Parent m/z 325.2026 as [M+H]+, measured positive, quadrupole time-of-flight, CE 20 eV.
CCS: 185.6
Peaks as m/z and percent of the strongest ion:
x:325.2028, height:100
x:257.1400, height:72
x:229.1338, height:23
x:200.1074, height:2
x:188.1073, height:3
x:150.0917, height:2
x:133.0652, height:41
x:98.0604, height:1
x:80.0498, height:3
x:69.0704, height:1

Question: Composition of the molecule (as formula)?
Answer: C19H24N4O
Question: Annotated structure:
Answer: c1(CC)ccc(C(=O)N2CCc3nnn(C4CC(C)C4)c3C2)cc1
